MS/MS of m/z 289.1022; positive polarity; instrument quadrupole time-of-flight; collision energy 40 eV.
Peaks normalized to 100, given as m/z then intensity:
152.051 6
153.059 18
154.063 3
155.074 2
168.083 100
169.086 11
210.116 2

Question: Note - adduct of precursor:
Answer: [M+H]+
Question: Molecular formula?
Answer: C12H17FN2O3S
Question: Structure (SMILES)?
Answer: c1cc(F)cc(OC)c1N1CCN(S(C)(=O)=O)CC1
Question: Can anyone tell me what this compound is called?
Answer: 1-(4-fluoro-2-methoxyphenyl)-4-methanesulfonylpiperazine
